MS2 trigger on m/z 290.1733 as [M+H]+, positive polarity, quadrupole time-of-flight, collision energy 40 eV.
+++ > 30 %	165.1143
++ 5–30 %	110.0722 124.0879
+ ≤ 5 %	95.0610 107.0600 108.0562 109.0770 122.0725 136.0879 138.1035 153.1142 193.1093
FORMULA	C13H19N7O
SMILES	CCn1ncnc1CN1CCN(c2cnn(C)c2)C(=O)C1
